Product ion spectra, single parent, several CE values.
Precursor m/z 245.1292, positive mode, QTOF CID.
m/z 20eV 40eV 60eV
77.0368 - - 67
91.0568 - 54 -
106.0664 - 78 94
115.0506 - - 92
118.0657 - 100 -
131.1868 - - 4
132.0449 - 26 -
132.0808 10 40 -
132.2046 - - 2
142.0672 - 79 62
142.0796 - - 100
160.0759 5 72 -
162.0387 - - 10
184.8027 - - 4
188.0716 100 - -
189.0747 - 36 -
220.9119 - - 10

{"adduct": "[M+H-CH3OH]+", "fragments": "188.0716 C11H10NO2+; 160.0759 C10H10NO+; 142.0672 C10H8N+; 132.0808 C9H10N+; 132.0449 C8H6NO+; 118.0657 C8H8N+; 106.0664 C7H8N+", "formula": "C15H20N2O3", "smiles": "O=C1CC(C(=O)Nc2ccccc2COC)CN1CC"}
